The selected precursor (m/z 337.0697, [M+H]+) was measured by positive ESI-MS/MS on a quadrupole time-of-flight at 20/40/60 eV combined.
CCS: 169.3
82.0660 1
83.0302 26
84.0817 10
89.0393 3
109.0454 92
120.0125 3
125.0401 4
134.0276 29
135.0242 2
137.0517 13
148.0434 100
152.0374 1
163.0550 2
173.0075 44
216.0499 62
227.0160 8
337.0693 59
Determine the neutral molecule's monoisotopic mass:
336.0614
Possible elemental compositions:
C9H10F2N6O6 (-1.7 ppm), C12H17FN2O4S2 (+3.1 ppm), C9H22Cl2N4OS2 (+3.6 ppm), C10H8F4N6O3 (+9.0 ppm); 116 CHNOPSFCl formulas within 10 ppm
Formula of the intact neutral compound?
C12H17FN2O4S2
Which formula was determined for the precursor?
C12H18FN2O4S2+
Known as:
N-[2-(1,1-dioxo-1lambda6,2-thiazolidin-2-yl)ethyl]-2-fluoro-6-methylbenzene-1-sulfonamide
SMILES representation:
Cc1cccc(F)c1S(=O)(=O)NCCN1CCCS1(=O)=O
